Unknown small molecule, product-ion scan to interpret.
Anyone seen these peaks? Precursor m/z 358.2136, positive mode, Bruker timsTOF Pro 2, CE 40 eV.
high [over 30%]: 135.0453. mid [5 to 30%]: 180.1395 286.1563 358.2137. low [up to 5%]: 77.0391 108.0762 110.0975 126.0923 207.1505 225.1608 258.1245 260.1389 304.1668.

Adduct [M+H]+ -> M = 358.2136 - 1.0073 = 357.2063 Da
Entry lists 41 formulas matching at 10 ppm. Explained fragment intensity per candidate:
C20H27N3O3 +3.0 ppm, 100%
C15H28ClN7O +5.4 ppm, 100%
C13H24FN9O2 +7.3 ppm, 100%
Coverage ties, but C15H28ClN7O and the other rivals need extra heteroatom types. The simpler C20H27N3O3 is right (+3.0 ppm; RDBE 9).
MS2 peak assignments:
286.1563 C16H20N3O2+, loss of C4H8O
180.1395 C11H18NO+, loss of C9H10N2O2
77.0391 C6H5+, loss of C14H23N3O3; phenyl
Substructures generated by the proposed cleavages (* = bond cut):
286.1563 *CCN1CCC(c2noc(-c3ccccc3OC)n2)CC1
180.1395 *C1CCN(CCOC2CCC2)CC1
77.0391 *c1ccccc1*
Hence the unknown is COc1ccccc1-c1nc(C2CCN(CCOC3CCC3)CC2)no1, corresponding to C20H27N3O3.
